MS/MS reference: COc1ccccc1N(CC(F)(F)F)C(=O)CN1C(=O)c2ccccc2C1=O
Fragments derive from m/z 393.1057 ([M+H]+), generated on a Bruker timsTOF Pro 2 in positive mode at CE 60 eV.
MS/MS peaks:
         m/z         相対強度           帰属
     77.0386           10        C6H5+
    104.0257            3       C7H4O+
    104.0498            2       C7H6N+
    105.0338           11       C7H5O+
    130.0294            5
    132.0449            3      C8H6NO+
    133.0290           34
    160.0400          100
CCS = 178.9
